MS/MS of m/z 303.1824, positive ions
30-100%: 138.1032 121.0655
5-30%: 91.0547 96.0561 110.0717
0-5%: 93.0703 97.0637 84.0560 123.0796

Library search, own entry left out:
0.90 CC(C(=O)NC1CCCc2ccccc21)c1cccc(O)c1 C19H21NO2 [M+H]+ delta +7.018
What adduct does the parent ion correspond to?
[M+H]+
Formulas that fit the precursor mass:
C16H22N4O2 (+2.8 ppm), C15H27ClN2O2 (-3.3 ppm), C11H22F4N4O (+7.1 ppm), C13H23F5N2 (-10.0 ppm); 17 CHNOPSFCl formulas within 10 ppm
Give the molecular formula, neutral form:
C16H22N4O2
Groups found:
amide; methoxy; benzene ring
SMILES:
COc1ccccc1CC(=O)NC(c1nnc(C)[nH]1)C(C)C
Which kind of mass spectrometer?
Bruker timsTOF Pro 2
Collision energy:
40 eV
CCS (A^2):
171.9
